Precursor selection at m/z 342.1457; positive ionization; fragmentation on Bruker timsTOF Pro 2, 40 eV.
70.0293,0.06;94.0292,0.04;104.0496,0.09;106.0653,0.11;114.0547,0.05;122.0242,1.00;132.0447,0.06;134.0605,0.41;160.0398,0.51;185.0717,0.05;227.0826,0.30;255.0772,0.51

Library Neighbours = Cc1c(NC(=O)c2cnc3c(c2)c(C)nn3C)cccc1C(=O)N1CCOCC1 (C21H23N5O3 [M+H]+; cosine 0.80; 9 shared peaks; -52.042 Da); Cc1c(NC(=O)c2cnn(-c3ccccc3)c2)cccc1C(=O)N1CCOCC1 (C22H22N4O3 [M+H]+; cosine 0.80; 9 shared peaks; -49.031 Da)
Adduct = [M+H]+
Formula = C18H19N3O4
Fragments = 255.0772 C14H11N2O3+, 160.0398 C9H6NO2+, 122.0242 C6H4NO2+
Smiles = Cc1c(NC(=O)c2ccc(O)nc2)cccc1C(=O)N1CCOCC1
